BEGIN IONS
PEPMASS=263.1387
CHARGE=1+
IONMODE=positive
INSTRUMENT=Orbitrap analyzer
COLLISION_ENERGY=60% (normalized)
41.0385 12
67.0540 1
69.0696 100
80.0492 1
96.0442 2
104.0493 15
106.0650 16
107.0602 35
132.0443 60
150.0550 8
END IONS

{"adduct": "[M+H]+", "formula": "C14H18N2O3", "smiles": "O=C(O)CC(NC(=O)C1CCCC1)c1ccccn1"}
